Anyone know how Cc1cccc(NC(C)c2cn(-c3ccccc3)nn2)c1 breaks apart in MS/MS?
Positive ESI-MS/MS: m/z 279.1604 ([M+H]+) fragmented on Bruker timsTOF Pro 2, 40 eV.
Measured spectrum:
77.0393,51  91.0550,11  103.0552,6  104.0503,70  106.0659,3  115.0553,23  117.0671,20  127.0552,17  128.0521,17  142.0663,6  143.0740,78  144.0817,100  158.0975,6
CCS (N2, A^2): 169.8
